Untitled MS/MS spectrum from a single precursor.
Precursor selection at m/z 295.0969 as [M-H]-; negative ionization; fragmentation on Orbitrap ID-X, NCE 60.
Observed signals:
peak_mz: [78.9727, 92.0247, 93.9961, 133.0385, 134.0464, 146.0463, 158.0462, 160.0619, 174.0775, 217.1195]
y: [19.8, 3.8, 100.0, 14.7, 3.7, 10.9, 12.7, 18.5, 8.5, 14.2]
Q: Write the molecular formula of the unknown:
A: C11H16N6O2S
Q: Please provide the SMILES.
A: CC1CN(c2ncnc3nc[nH]c23)CCN1S(C)(=O)=O
